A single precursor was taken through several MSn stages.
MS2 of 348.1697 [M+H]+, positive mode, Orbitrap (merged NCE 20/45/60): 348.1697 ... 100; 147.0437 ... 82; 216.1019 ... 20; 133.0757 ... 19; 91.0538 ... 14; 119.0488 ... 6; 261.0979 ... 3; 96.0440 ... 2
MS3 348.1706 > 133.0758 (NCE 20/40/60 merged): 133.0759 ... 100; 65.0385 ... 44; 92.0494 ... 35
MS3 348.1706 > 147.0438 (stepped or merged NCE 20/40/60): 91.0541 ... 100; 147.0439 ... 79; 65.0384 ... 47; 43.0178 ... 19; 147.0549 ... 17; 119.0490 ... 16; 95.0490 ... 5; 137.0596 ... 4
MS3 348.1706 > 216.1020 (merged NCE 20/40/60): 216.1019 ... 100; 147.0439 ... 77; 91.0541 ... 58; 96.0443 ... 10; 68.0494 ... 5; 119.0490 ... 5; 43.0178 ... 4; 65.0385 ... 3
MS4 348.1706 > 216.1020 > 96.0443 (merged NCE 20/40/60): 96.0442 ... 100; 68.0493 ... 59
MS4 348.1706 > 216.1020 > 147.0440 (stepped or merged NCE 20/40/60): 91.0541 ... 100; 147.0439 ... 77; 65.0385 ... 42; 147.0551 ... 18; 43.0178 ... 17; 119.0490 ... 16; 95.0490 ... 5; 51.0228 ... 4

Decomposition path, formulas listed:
C21H22N3O2+ -(C13H13NO2)-> C8H9N2+
C21H22N3O2+ -(C12H15N3)-> C9H7O2+
C21H22N3O2+ -(C8H8N2)-> C13H14NO2+ -(C8H8O)-> C5H6NO+
C21H22N3O2+ -(C8H8N2)-> C13H14NO2+ -(C4H7N)-> C9H7O2+
Neutral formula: C21H21N3O2. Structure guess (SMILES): CC(=O)c1ccc(C(=O)N2CCC(n3c(C)nc4ccccc43)C2)cc1.
